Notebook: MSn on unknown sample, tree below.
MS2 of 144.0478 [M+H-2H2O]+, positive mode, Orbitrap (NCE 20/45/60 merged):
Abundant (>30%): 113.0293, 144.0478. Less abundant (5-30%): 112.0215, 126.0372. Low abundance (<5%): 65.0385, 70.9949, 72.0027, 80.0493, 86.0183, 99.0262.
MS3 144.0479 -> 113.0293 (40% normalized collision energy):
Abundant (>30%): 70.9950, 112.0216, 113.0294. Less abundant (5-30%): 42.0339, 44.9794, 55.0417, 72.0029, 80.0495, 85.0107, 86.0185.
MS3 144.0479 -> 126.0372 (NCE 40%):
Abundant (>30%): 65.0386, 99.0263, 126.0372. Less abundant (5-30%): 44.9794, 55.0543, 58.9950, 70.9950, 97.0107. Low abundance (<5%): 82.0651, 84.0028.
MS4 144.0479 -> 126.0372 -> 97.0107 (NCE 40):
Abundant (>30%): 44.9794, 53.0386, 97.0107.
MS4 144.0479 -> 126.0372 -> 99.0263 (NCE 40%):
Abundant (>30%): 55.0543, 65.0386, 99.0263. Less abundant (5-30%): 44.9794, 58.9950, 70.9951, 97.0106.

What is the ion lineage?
C6H10NOS+ -(CH3O)-> C5H7NS+
C6H10NOS+ -(H2O)-> C6H8NS+ -(CH3N)-> C5H5S+
C6H10NOS+ -(H2O)-> C6H8NS+ -(CHN)-> C5H7S+
- Molecular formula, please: C6H13NO3S
- Assigned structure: OC(=O)C(N)CSCCCO
- Which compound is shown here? Fudosteine
